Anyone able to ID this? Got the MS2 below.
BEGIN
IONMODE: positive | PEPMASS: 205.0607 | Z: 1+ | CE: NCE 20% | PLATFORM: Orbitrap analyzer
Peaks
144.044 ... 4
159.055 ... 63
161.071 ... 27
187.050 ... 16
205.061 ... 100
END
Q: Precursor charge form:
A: [M+H]+
Q: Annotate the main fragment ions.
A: 187.050 C10H7N2O2+, 161.071 C9H9N2O+, 159.055 C9H7N2O+, 144.044 C9H6NO+
Q: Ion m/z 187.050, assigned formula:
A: C10H7N2O2+
Q: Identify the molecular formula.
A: C10H8N2O3
Q: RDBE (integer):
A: 8
Q: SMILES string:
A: O=C(O)Cc1n[nH]c(=O)c2ccccc12
